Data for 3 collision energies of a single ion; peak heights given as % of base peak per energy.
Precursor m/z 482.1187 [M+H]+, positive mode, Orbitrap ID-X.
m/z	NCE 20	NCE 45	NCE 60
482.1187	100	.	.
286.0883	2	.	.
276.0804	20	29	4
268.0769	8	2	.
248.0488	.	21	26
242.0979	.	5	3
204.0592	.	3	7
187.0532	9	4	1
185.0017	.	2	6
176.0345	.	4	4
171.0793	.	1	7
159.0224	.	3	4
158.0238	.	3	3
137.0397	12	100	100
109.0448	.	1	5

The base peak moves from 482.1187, C24H21FN3O5S+, at the lowest energy to 137.0397, C8H6FO+, at the highest.
1. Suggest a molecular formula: C24H20FN3O5S
2. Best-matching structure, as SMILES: CCOC(=O)c1sc(N2C(=O)C(=O)C(=C(O)c3ccc(C)c(F)c3)C2c2cccnc2)nc1C
